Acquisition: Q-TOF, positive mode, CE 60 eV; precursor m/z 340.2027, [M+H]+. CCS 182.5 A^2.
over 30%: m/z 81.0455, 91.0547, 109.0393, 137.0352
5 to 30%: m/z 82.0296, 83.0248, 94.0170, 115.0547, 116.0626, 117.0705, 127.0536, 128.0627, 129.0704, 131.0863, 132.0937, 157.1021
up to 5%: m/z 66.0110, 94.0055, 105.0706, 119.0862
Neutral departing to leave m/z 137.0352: C14H21N. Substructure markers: 91.0547 = benzyl/tropylium. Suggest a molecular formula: C20H25N3O2. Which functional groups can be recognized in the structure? amide, methoxy, benzene ring, pyrrolidine. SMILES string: COc1ccc(C(=O)N2CCCC2c2ccc(C(C)(C)C)cc2)nn1.
